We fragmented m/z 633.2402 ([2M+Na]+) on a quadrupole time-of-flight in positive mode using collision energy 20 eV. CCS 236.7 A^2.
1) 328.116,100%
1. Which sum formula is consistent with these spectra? C16H19NO5
2. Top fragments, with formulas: 328.116 C16H19NNaO5+
